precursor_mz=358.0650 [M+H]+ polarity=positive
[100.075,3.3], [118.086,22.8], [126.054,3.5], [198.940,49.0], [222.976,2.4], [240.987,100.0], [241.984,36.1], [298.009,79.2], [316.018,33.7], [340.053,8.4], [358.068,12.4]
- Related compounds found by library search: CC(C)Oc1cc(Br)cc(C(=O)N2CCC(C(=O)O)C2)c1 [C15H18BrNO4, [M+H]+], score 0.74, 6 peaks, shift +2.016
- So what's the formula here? C15H20BrNO4
- Which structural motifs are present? carboxylic acid, amide, benzene ring, aryl bromide
- Report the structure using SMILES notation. CC(C)Oc1cc(Br)ccc1C(=O)NC(C)C(C)C(=O)O
- Instrument: Bruker timsTOF Pro 2
- Which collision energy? 20 eV
- CCS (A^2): 175.3
